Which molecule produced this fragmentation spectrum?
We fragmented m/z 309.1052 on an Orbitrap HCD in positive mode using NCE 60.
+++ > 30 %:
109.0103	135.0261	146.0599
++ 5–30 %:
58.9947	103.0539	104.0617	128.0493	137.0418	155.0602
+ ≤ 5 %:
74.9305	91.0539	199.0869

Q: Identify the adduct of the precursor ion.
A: [M+H]+
Q: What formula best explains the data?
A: C18H16N2OS
Q: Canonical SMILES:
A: O=C(NCCSc1ccccc1)c1ccc2ccccc2n1
